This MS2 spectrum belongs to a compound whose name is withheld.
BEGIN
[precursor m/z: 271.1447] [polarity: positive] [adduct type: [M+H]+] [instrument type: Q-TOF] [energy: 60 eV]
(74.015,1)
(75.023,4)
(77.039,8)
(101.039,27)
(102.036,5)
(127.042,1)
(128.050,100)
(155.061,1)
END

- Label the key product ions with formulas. 128.050 C9H6N+, 77.039 C6H5+
- Chemical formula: C16H18N2O2
- Ring/double-bond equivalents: 9
- Propose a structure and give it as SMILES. CCC1COCCN1C(=O)c1nccc2ccccc12
